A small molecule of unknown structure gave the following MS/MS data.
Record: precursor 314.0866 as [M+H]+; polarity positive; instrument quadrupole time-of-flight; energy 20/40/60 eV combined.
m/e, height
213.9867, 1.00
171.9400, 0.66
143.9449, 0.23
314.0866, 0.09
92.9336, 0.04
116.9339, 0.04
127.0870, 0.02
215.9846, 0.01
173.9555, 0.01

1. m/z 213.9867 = C8H9BrNO+
2. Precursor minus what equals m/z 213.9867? C5H12N2
3. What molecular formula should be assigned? C13H20BrN3O
4. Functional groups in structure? amide, secondary amine, piperazine, aryl bromide
5. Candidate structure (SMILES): CC1CNCCN1C(=O)c1cc(Br)cn1C(C)C
